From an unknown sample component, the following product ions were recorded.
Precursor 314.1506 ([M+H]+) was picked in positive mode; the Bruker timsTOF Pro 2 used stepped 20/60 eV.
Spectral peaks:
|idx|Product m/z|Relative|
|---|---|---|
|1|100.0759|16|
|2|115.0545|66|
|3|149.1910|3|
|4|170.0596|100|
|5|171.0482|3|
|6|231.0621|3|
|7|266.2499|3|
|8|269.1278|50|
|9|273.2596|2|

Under [M+H]+, neutral M equals 314.1506 - 1.0073 = 313.1433 Da.
We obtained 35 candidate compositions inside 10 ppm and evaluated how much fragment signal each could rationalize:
C8H21FN7O3P +1.8 ppm, 95%
C17H19N3O3 +2.2 ppm, 96%
C9H23N5O5S +4.3 ppm, 69%
C15H16FN7 -5.7 ppm, 69%
C10H16FN9O2 +7.1 ppm, 96%
Rather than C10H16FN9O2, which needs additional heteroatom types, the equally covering C17H19N3O3 is selected (+2.2 ppm, RDBE 10).
Assign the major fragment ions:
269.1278 C16H17N2O2+, loss of formamide (or NH3 + CO) (CH3NO)
170.0596 C11H8NO+, loss of C6H12N2O2
100.0759 C5H10NO+, loss of C12H10N2O2
Candidate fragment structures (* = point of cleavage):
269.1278 *C1CC(OC)CN1C(=O)c1ccc(-c2ccccc2)[nH]1
170.0596 *C(=O)c1ccc(-c2ccccc2)[nH]1
100.0759 *C1CC(OC)CN1*
All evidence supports C17H19N3O3 with the connectivity COC1CC(C(N)=O)N(C(=O)c2ccc(-c3ccccc3)[nH]2)C1.
